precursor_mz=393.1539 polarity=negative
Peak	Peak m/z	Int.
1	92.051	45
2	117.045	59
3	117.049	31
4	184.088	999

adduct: [M-H]-
formula: C19H21F3N4O2
smiles: Cc1ccnc(-c2ccc(NC(=O)NC(CC3CCCO3)C(F)(F)F)cc2)n1
name: 1-[4-(4-methylpyrimidin-2-yl)phenyl]-3-[1,1,1-trifluoro-3-(oxolan-2-yl)propan-2-yl]urea
instrument: Bruker timsTOF Pro 2
collision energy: 60 eV
ccs: 208.3
